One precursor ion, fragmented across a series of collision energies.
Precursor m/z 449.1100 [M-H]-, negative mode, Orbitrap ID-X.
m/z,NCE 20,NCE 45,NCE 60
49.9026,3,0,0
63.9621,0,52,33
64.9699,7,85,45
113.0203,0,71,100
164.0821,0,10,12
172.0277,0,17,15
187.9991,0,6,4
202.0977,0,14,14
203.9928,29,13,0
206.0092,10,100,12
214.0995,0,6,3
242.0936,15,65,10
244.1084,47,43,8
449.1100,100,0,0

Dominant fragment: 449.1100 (C20H19F2N4O4S-) at low energy, 113.0203 (C6H3F2-) at high energy.
{"fragments": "244.1084 C13H14N3O2-; 242.0936 C13H12N3O2-; 206.0092 C7H6F2NO2S-; 202.0977 C11H12N3O-; 172.0277 C9H4N2O2-; 164.0821 C8H10N3O-; 113.0203 C6H3F2-; 64.9699 HO2S-", "formula": "C20H20F2N4O4S", "name": "N-[(2,5-DIFLUOROPHENYL)METHYL]-2-METHYL-5-[4-(PYRROLIDINE-1-CARBONYL)-1H-PYRAZOL-5-YL]FURAN-3-SULFONAMIDE", "smiles": "Cc1oc(-c2[nH]ncc2C(=O)N2CCCC2)cc1S(=O)(=O)NCc1cc(F)ccc1F"}
